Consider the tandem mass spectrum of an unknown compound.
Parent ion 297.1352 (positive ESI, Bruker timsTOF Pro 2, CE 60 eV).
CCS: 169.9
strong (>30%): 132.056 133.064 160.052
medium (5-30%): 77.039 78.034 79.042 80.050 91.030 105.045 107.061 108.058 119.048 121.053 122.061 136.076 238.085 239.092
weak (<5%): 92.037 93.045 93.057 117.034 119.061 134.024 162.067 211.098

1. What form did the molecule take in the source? [M+H]+
2. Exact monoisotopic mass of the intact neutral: 296.1273
3. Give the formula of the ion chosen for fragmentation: C16H17N4O2+
4. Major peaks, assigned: 160.052 C8H6N3O+, 136.076 C8H10NO+, 132.056 C7H6N3+
5. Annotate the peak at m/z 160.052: C8H6N3O+
6. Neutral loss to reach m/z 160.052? C8H11NO
7. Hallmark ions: 77.039 = phenyl
8. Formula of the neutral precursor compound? C16H16N4O2
9. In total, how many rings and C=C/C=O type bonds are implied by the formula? 11
10. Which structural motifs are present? amide, methoxy, benzene ring, pyridine, pyrazole
11. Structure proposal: COc1ccc(N(C)C(=O)c2cnc3c(cnn3C)c2)cc1
